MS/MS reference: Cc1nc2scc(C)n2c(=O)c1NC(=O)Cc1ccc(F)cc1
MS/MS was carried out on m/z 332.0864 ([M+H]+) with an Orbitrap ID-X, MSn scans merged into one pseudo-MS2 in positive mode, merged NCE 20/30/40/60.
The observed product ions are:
m/e & Relative intensity & Ion \\
73.0105 & 0.07 &  \\
83.0290 & 0.07 &  \\
109.0447 & 0.45 & C7H6F+ \\
110.0837 & 0.07 &  \\
135.0789 & 0.11 &  \\
141.0480 & 0.25 &  \\
151.0323 & 0.12 & C7H7N2S+ \\
153.0479 & 0.19 & C7H9N2S+ \\
168.0589 & 0.10 & C7H10N3S+ \\
196.0538 & 1.00 & C8H10N3OS+ \\
314.0755 & 0.33 & C16H13FN3OS+ \\
332.0856 & 0.29 & C16H15FN3O2S+ \\
